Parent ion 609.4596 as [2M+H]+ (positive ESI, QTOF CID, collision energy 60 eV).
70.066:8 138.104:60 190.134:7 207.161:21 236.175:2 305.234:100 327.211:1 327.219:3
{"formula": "C17H28N4O", "diagnostic_ions": "70.066 = pyrrolinium (proline/pyrrolidine immonium)", "smiles": "CC(C)CCC(=O)N1CCCC1c1nnc2n1CCCCC2"}
